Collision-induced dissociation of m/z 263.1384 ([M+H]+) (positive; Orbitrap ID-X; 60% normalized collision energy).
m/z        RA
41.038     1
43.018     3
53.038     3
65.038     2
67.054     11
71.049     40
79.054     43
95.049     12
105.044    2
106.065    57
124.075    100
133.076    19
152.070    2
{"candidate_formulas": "C12H20F2N2S (-1.5 ppm), C8H19N6O2P (+1.6 ppm), C14H18N2O3 (-2.4 ppm); 8 CHNOPSFCl formulas within 5 ppm", "formula": "C14H18N2O3", "fragments": "124.075 C7H10NO+; 106.065 C7H8N+; 79.054 C6H7+", "smiles": "Cc1cc(C)nc(C(=O)NC2CC(CC(=O)O)C2)c1", "name": "2-[3-(4,6-dimethylpyridine-2-amido)cyclobutyl]acetic acid"}
